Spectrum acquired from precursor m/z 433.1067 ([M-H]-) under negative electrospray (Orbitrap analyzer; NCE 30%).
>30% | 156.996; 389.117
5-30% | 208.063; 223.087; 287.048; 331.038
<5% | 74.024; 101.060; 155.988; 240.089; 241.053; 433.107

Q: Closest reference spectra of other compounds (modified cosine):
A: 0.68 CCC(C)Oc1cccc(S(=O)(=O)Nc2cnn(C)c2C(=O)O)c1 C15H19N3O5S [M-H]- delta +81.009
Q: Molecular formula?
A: C20H22N2O7S
Q: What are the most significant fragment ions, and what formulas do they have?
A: 389.117 C19H21N2O5S-; 331.038 C15H11N2O5S-; 287.048 C14H11N2O3S-; 241.053 C11H13O4S-; 156.996 C6H5O3S-
Q: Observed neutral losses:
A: CO2 (carbon dioxide) to 389.117
Q: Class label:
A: Benzene and substituted derivatives / Benzoic acids and derivatives
Q: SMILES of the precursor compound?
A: CC(C)(C)C(=O)Oc1ccc(S(=O)(=O)Nc2ccccc2C(=O)NCC(=O)O)cc1
Q: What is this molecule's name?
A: Sivelestat
